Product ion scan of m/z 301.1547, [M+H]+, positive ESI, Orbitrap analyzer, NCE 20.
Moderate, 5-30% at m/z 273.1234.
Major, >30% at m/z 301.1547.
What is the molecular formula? C17H20N2O3
Report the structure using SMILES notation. CCOc1cn(C)c(C(=O)Nc2ccccc2CC)cc1=O
